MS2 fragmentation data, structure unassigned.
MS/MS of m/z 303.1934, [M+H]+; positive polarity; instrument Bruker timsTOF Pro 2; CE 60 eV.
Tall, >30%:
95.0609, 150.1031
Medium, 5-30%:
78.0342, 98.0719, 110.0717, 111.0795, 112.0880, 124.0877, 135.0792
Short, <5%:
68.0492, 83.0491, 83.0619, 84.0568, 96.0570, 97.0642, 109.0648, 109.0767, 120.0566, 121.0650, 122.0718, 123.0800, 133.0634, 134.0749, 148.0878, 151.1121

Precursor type [M+H]+; M(neutral) = 303.1934 - 1.0073 = 302.1861 Da.
For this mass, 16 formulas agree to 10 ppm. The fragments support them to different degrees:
C12H23FN6O2 -1.7 ppm, 100%
C15H22N6O +2.0 ppm, 99%
C13H27N4O2P -3.4 ppm, 99%
C14H26N2O5 +6.5 ppm, 89%
C12H26N6OS -9.1 ppm, 97%
Parsimony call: C15H22N6O (+2.0 ppm, RDBE 8) beats C12H23FN6O2, which covers the fragments equally but needs more heteroatom kinds.
Sub-formulas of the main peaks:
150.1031 C8H12N3+, loss of C7H11N3O
148.0878 C8H10N3+, loss of C7H13N3O
124.0877 C6H10N3+, loss of C9H13N3O
112.0880 C5H10N3+, loss of C10H13N3O
111.0795 C7H11O+, loss of C8H12N6
110.0717 C5H8N3+, loss of C10H15N3O
98.0719 C4H8N3+, loss of C11H15N3O
95.0609 C5H7N2+, loss of C10H16N4O
78.0342 C5H4N+, loss of C10H19N5O
Pieces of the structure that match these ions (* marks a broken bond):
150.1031 *C1CCc2nnc(CC)n2C1
148.0878 *C1CCc2nnc(CC)n2C1
98.0719 *c1nnc(CC)n1*
95.0609 *Cc1cnn(C)c1
ID: CCc1nnc2n1CC(NC(=O)CCc1cnn(C)c1)CC2  FORMULA: C15H22N6O
